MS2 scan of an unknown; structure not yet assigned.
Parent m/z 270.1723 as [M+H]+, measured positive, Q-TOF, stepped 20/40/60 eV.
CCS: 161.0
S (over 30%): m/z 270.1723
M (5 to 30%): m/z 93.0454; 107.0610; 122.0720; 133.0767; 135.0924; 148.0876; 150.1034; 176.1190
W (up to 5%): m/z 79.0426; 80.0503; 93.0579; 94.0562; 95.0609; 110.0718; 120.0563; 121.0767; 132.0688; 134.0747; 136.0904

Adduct [M+H]+ -> M = 270.1723 - 1.0073 = 269.1650 Da
11 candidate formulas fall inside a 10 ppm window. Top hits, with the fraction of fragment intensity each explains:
C12H20FN5O -0.6 ppm, 91%
C14H24ClN3 -3.2 ppm, 63%
C15H19N5 +3.6 ppm, 91%
C10H25FN3O2P -6.8 ppm, 9%
C12H23N5S -8.9 ppm, 92%
Parsimony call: C15H19N5 (+3.6 ppm, RDBE 9) beats C12H23N5S, which covers the fragments equally but needs more heteroatom kinds.
Formulas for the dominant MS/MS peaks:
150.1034 C8H12N3+, loss of C7H8N2
148.0876 C8H10N3+, loss of C7H10N2
122.0720 C6H8N3+, loss of C9H12N2
107.0610 C6H7N2+, loss of C9H13N3
93.0454 C5H5N2+, loss of C10H15N3
These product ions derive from Cc1cnc(N2CCCN(c3ccncc3)CC2)nc1, molecular formula C15H19N5.
